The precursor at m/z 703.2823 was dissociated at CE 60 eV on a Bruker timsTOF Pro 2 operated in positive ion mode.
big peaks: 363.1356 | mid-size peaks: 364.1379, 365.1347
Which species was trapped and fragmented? [2M+Na]+
Proposed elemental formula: C16H24N2O4S
